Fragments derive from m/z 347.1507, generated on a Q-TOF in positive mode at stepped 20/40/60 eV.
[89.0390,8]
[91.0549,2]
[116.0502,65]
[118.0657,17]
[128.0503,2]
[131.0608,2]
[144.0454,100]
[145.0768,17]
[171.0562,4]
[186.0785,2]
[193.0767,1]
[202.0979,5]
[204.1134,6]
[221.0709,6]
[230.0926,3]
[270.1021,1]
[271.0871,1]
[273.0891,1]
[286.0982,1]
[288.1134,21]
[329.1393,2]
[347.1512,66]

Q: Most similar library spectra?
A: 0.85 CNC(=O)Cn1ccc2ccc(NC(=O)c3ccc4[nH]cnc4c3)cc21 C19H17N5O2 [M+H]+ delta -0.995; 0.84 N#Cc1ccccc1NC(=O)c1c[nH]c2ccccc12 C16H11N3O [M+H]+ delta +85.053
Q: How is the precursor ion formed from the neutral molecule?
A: [M+H]+
Q: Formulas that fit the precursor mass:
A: C20H18N4O2 (+1.3 ppm), C12H28ClFN4S2 (+1.8 ppm), C14H29Cl2FN2S (+6.3 ppm), C14H22F4O5 (+8.9 ppm), C12H19FN6O5 (+9.6 ppm); 71 CHNOPSFCl formulas within 10 ppm
Q: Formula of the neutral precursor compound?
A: C20H18N4O2
Q: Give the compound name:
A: N-{1-[(methylcarbamoyl)methyl]-1H-indol-6-yl}-1H-indole-6-carboxamide
Q: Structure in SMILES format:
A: CNC(=O)Cn1ccc2ccc(NC(=O)c3ccc4cc[nH]c4c3)cc21
